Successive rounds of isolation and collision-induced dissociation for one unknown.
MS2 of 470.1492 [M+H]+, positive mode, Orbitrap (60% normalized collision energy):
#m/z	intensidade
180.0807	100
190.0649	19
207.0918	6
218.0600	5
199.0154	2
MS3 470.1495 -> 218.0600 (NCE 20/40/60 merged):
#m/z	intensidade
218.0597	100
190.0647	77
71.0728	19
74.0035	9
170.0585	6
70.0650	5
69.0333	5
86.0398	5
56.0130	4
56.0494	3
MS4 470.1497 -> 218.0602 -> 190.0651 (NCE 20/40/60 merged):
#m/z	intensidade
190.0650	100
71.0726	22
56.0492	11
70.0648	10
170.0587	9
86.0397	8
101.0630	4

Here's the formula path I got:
C22H21F5N3O3+ -(C7H13F5N2O2)-> C15H8NO+ -(CO)-> C14H8N+
Composition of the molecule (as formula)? C22H20F5N3O3. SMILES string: CC(C)(C(=O)NCC(F)(F)C(F)(F)F)C(=O)NC1C(=O)Nc2ccccc2-c2ccccc21.
